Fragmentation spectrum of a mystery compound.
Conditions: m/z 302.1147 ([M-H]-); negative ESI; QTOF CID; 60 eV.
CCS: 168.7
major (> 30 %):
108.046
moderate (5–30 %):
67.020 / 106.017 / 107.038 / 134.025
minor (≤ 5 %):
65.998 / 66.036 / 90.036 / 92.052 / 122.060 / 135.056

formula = C15H17N3O4
groups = carboxylic acid; amide; benzene ring; pyrazole
smiles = OC(=O)COc1cccc(NC(=O)Cc2ccn(CC)n2)c1
